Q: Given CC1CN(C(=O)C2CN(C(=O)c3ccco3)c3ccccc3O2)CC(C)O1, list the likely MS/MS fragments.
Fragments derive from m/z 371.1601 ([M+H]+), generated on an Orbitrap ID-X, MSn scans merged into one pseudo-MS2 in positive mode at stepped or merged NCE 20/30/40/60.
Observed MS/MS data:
S (30-100%):
95.013 [C5H3O2+]
M (5-30%):
56.013 [C2H2NO+],59.049 [C3H7O+],84.044 [C4H6NO+],98.096 [C6H12N+],116.107 [C6H14NO+],132.044 [C8H6NO+],142.086 [C7H12NO2+],160.039 [C9H6NO2+],228.066 [C13H10NO3+],303.134 [C16H19N2O4+],371.159 [C20H23N2O5+]
